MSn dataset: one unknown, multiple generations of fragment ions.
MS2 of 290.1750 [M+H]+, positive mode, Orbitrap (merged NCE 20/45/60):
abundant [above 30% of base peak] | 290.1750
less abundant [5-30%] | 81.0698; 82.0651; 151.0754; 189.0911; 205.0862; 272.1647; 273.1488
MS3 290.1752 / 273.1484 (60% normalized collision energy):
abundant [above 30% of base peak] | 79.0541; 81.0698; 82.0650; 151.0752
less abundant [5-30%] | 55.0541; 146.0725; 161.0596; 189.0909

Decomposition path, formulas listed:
C17H24NO3+, minus H3N gives C17H21O3+
Formula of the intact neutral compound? C17H23NO3. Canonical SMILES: c1c2c(cc(OC)c1OC)C(=O)C(CC1CCNCC1)C2.
